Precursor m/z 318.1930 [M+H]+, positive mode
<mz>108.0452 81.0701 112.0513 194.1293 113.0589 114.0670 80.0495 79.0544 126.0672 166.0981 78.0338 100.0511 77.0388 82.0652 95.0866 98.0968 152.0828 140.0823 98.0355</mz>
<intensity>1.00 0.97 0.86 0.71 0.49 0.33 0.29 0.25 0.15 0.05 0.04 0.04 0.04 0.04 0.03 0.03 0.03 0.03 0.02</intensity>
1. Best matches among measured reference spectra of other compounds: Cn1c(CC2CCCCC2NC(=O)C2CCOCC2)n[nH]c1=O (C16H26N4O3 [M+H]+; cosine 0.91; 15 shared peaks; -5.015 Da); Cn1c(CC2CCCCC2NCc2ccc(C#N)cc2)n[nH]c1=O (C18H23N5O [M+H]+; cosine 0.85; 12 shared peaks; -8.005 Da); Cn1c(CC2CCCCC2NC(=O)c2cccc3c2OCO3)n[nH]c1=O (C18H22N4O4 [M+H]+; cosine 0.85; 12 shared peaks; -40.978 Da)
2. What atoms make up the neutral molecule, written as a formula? C16H23N5O2
3. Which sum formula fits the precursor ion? C16H24N5O2+
4. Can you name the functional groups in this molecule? amide
5. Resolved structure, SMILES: Cc1cc[nH]c1C(=O)NC1CCCCC1Cc1n[nH]c(=O)n1C
6. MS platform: Bruker timsTOF Pro 2
7. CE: 60 eV
8. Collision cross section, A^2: 178.1
